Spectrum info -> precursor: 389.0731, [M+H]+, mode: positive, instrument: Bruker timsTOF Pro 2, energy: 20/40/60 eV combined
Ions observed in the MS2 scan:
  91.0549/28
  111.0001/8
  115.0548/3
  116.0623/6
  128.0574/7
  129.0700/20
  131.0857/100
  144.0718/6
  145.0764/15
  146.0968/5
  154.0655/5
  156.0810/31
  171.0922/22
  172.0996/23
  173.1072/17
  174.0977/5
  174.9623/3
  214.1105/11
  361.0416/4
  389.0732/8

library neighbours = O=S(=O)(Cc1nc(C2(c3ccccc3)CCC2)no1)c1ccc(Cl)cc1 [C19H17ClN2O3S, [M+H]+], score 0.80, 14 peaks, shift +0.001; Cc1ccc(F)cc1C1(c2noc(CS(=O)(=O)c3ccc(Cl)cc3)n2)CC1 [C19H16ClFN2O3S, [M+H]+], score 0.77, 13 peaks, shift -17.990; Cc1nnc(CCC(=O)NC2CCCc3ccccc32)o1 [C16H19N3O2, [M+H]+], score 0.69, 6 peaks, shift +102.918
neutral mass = 388.0648
formula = C19H17ClN2O3S
smiles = O=S(=O)(Cc1nc(C2CCCc3ccccc32)no1)c1ccc(Cl)cc1
